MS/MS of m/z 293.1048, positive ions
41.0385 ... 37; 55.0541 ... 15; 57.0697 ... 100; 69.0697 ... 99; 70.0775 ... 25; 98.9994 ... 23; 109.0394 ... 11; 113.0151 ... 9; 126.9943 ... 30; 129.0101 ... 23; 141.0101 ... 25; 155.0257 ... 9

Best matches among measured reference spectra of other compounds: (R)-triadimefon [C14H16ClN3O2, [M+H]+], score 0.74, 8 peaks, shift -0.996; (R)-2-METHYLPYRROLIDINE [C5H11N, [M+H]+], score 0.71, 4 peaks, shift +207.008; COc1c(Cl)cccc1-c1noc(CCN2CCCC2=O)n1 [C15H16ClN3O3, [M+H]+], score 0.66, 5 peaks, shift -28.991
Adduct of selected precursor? [M+H]+
Candidate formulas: C15H17ClN2O2 (-1.1 ppm), C12H20O6S (-1.8 ppm), C11H15F3N4S (+2.0 ppm); 20 CHNOPSFCl formulas within 5 ppm
Provide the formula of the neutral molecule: C15H17ClN2O2
Hydrogen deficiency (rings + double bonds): 8
What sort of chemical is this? Benzenoids / Phenol ethers
Proposed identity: Climbazole
2D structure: CC(C)(C)C(=O)C(Oc1ccc(Cl)cc1)n1ccnc1
Which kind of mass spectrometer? Orbitrap ID-X
Energy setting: NCE 60
